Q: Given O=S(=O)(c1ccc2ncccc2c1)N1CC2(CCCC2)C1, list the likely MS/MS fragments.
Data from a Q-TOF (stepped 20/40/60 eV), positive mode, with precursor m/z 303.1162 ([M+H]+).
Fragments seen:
>30%	129.0580 [C9H7N+], 303.1170 [C16H19N2O2S+]
5-30%	102.0470, 110.0968 [C7H12N+], 128.0501 [C9H6N+], 146.0607, 221.0385 [C10H9N2O2S+]
<5%	157.0765, 194.0278 [C9H8NO2S+]
CCS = 177.5
